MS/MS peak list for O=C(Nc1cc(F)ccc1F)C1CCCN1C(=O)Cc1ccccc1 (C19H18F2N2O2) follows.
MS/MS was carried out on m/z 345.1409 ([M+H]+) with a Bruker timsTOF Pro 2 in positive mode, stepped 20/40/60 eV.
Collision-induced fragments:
216.102 8
188.107 100
188.101 19
70.065 63
